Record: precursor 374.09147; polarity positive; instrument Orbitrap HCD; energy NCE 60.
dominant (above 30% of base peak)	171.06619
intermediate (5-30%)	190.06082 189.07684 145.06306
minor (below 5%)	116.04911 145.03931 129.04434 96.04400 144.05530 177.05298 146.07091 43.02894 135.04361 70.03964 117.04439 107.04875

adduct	[M+H]+
formula	C16H15N5O4S
precursor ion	C16H16N5O4S+
fragments	189.07684 C9H9N4O+, 171.06619 C9H7N4+, 145.06306 C8H7N3+, 96.04400 C5H6NO+
groups	amide; sulfonamide; benzene ring; pyridine
smiles	CCOc1ncccc1S(=O)(=O)NC(=O)c1ccc(-n2cnnc2)cc1
